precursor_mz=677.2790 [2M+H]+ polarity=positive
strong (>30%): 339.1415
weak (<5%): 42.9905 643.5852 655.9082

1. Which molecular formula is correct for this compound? C16H17F3N4O
2. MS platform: Bruker timsTOF Pro 2
3. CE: 40 eV
4. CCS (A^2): 257.0
